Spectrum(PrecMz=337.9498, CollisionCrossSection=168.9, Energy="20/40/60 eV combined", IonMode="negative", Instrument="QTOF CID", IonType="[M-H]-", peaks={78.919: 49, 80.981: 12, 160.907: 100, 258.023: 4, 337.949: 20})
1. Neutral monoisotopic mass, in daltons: 338.9565
2. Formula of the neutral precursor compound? C13H10BrNO3S
3. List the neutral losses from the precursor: BrH (hydrogen bromide) to 258.023
4. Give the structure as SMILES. O=C(Nc1ccc2c(c1)OCCO2)c1ccc(Br)s1
